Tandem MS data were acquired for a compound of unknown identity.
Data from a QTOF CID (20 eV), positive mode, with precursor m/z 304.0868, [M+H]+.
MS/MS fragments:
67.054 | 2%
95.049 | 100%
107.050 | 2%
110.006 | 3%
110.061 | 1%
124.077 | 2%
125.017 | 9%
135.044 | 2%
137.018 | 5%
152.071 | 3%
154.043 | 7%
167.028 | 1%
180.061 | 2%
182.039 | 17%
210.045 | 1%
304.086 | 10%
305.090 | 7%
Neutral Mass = 303.0790
Precursor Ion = C13H14N5O2S+
Fragments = 95.049 C6H7O+
Formula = C13H13N5O2S
Rdbe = 10
Groups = amide, furan, thiophene
Smiles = CC(NC(=O)Cn1nnc(-c2cccs2)n1)c1ccco1
